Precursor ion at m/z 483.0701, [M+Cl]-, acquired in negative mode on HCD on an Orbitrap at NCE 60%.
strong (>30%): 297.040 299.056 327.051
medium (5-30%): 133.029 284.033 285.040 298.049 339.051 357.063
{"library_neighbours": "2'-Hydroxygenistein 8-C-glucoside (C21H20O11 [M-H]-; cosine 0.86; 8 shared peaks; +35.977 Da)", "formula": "C21H20O11", "precursor_ion": "C21H20ClO11-", "fragments": "327.051 C17H11O7-; 299.056 C16H11O6-; 297.040 C16H9O6-", "class": "Flavonoid glycosides", "np_class": "Shikimates and Phenylpropanoids > Flavonoids > Flavones", "smiles": "O=c1cc(-c2ccc(O)c(O)c2)oc2c(C3OC(CO)C(O)C(O)C3O)c(O)cc(O)c12", "name": "Orientin", "reported_from": "Passiflora incarnata, Vitex polygama, among others"}
